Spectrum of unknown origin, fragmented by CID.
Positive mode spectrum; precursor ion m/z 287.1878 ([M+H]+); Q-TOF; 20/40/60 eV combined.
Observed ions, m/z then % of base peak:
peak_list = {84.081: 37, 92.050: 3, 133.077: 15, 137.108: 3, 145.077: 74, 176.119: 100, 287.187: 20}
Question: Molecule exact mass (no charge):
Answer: 286.1794
Question: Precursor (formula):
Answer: C16H23N4O+
Question: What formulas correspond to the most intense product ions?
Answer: 176.119 C10H14N3+; 145.077 C9H9N2+; 133.077 C8H9N2+; 84.081 C5H10N+
Question: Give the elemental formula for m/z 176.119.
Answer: C10H14N3+
Question: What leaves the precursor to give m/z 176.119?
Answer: C6H9NO
Question: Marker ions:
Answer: 84.081 = tetrahydropyridinium (piperidine type)
Question: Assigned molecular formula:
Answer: C16H22N4O
Question: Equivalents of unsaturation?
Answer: 8
Question: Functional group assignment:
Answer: amide, secondary amine, benzene ring, piperidine, imidazole
Question: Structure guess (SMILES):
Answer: CN(Cc1nc2ccccc2n1C)C(=O)C1CCCCN1
